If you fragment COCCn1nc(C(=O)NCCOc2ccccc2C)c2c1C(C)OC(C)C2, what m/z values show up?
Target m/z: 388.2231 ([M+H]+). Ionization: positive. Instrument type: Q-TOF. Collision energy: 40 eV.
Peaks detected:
mz, I(rel), Ion
135.0564, 9, C7H7N2O+
179.0827, 8, C9H11N2O2+
193.0982, 23, C10H13N2O2+
236.1404, 8, C12H18N3O2+
237.1238, 100, C12H17N2O3+
280.1663, 8, C14H22N3O3+
CCS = 196.5
